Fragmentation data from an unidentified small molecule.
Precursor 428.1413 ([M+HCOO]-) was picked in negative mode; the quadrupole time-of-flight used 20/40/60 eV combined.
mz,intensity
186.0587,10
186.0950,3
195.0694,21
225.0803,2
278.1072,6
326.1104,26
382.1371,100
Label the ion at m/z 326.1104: C15H21ClN3OS-. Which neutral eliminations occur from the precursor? CH2O2 (formic acid from the adduct) to 382.1371. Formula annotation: C18H26ClN3O2S. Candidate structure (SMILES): CCC(=O)NC(CCSC)C(=O)N1CCN(c2cccc(Cl)c2)CC1.
